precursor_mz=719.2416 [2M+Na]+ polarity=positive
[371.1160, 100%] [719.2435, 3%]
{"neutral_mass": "348.1256", "formula": "C16H20N4O3S", "instrument": "Bruker timsTOF Pro 2", "collision_energy": "20 eV", "ccs": "262.3"}
